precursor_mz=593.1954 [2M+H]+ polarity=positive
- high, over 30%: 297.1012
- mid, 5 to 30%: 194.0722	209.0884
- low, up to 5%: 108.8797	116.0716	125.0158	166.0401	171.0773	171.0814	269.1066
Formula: C14H17ClN2O3
Fragments: 194.0722 C11H13ClN+; 171.0773 C7H11N2O3+; 116.0716 C5H10NO2+
Smiles: O=C(O)CCN1CCN(Cc2ccc(Cl)cc2)C(=O)C1
Instrument: Bruker timsTOF Pro 2
Collision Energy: stepped 20/40/60 eV
